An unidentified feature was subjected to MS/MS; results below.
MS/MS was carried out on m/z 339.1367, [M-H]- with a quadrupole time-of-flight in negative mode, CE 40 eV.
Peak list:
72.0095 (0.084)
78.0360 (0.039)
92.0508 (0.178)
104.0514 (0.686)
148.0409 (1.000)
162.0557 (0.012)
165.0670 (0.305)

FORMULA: C19H20N2O4
SMILES: O=C(Cc1ccc2c(c1)CCCO2)NC(Cc1ccncc1)C(=O)O
